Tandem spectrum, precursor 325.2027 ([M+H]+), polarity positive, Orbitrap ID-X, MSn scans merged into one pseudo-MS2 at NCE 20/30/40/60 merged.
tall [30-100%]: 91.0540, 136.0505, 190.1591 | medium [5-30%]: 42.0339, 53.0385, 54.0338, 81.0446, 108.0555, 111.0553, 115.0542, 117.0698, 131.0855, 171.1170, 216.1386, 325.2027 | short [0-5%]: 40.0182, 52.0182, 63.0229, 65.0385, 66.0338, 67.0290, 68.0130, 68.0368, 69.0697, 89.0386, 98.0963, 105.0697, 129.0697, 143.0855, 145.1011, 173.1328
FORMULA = C19H24N4O
FRAGMENTS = 190.1591 C13H20N+, 136.0505 C6H6N3O+, 91.0540 C7H7+
SMILES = Cc1nnccc1NC(=O)N1CCC(CCc2ccccc2)CC1
